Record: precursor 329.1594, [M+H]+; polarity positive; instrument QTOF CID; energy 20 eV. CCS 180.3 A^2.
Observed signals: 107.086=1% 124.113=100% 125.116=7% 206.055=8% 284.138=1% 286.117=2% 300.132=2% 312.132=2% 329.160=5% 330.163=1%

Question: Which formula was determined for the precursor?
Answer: C15H20F3N4O+
Question: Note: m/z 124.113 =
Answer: C8H14N+
Question: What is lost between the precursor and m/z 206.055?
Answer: C8H13N
Question: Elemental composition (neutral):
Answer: C15H19F3N4O
Question: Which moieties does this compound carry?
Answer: amide; primary amine; pyrimidine; trifluoromethyl
Question: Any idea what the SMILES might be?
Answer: FC(F)(F)c1cc(C)nc(C(=O)NC2CCC3(CC2)CC3N)n1
